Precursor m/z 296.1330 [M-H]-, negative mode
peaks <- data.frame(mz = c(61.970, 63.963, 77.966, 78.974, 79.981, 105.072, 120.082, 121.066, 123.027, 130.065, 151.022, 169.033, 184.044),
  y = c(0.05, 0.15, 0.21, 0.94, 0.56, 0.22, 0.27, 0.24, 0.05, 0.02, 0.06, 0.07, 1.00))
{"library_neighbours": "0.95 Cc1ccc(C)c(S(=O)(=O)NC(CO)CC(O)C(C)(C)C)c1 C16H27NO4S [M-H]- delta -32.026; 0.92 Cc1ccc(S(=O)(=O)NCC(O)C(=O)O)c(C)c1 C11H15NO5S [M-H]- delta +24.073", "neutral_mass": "297.1399", "formula": "C15H23NO3S", "fragments": "184.044 C8H10NO2S-; 105.072 C8H9-; 79.981 H2NO2S-; 78.974 HNO2S-; 77.966 NO2S-", "smiles": "Cc1ccc(S(=O)(=O)NC2CCCCCC2O)c(C)c1", "name": "N-[(1R,2R)-2-hydroxycycloheptyl]-2,4-dimethylbenzene-1-sulfonamide", "instrument": "Bruker timsTOF Pro 2", "collision_energy": "60 eV", "ccs": "170.4"}
